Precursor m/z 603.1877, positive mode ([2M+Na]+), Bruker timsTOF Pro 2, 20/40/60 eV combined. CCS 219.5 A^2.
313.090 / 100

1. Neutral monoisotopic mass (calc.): 290.0991
2. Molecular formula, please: C11H13F3N4O2
